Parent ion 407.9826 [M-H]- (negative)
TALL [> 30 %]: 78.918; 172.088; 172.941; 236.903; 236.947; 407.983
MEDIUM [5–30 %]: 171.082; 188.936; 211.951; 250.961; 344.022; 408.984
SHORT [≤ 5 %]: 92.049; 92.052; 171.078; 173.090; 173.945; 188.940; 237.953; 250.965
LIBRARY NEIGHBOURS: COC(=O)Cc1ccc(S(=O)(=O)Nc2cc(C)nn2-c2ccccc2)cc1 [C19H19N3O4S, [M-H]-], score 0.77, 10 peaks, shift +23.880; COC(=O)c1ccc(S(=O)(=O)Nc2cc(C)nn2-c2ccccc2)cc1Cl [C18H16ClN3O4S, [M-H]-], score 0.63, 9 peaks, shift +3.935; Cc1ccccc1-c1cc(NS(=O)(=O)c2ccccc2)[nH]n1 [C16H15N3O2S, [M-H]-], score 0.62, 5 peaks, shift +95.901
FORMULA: C16H13BrFN3O2S
FRAGMENTS: 236.903 C6H3BrFO2S-, 172.941 C6H3BrF-, 172.088 C10H10N3-, 78.918 Br-
DIAGNOSTIC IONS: 78.918 = bromide
SMILES: Cc1cc(NS(=O)(=O)c2ccc(Br)c(F)c2)n(-c2ccccc2)n1
NAME: 4-bromo-3-fluoro-N-(3-methyl-1-phenyl-1H-pyrazol-5-yl)benzene-1-sulfonamide
INSTRUMENT: Bruker timsTOF Pro 2
COLLISION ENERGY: 40 eV
CCS: 181.9
